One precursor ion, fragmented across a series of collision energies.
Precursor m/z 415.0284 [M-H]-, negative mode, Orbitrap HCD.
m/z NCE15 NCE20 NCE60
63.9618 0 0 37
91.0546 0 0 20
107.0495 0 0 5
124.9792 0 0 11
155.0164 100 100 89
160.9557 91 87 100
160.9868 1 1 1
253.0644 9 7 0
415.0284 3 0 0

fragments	91.0546 C7H7-, 63.9618 O2S-
formula	C17H18Cl2N2O4S
smiles	Cc1ccc(S(=O)(=O)NNC(=O)CCCOc2ccc(Cl)cc2Cl)cc1
